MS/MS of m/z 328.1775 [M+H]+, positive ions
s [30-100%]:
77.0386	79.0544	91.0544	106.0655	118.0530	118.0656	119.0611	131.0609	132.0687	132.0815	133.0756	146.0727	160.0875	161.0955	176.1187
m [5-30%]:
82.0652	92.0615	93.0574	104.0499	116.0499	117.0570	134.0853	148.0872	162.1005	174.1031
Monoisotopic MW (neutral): 327.1695. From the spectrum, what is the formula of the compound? C17H21N5O2. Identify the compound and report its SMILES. CN(C)c1ccc(C2CCCN2C(=O)c2ocnc2C2CC2)nn1. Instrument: Bruker timsTOF Pro 2. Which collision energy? 60 eV. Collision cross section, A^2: 180.5.
